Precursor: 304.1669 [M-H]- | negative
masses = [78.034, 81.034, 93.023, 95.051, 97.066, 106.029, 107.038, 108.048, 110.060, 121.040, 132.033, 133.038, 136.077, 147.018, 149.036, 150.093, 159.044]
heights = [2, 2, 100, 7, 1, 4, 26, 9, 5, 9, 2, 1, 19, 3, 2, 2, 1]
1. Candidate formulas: C16H23N3O3 (+0.8 ppm), C9H23N9OS (-1.5 ppm), C14H28NO4P (-4.6 ppm), C14H22F3N3O (+8.8 ppm); 15 CHNOPSFCl formulas within 10 ppm
2. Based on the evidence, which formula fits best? C16H23N3O3
3. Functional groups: amide, lactam, pyridine
4. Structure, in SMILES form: CCCOc1cc(CNC(=O)C2CC(C)CC(=O)N2)ccn1
5. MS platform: Bruker timsTOF Pro 2
6. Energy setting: 60 eV
7. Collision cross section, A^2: 184.5
